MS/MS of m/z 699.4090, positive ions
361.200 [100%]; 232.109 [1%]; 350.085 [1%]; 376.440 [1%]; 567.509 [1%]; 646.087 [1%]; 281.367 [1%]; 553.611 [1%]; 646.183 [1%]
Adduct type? [2M+Na]+
Q: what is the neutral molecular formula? C20H26N4O
Determine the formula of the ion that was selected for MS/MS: C40H52N8NaO2+
Structural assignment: CN1C(=O)CCC(CNC2Cc3ccccc3C2)C1c1cnn(C)c1
Instrument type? Bruker timsTOF Pro 2
Collision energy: 20/40/60 eV combined
Collision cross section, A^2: 275.4
